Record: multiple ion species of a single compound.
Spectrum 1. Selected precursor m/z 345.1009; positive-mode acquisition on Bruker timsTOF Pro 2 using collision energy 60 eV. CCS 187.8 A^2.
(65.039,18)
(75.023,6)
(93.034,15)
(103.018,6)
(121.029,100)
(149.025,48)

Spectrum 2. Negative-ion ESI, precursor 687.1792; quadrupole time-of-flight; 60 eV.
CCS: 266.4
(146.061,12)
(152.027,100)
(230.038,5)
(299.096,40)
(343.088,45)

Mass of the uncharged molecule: 344.0936 from 345.1009 as [M+H]+; 344.0932 from 687.1792 as [2M-H]-.
{"formula": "C18H17ClN2O3", "fragments": "from the [M+H]+ precursor, 149.025 C8H5O3+, 121.029 C7H5O2+, 103.018 C7H3O+, 93.034 C6H5O+, 75.023 C6H3+", "smiles": "O=C(O)c1cccc(C(=O)N2CCN(c3cccc(Cl)c3)CC2)c1", "name": "3-[4-(3-chlorophenyl)piperazine-1-carbonyl]benzoic acid"}
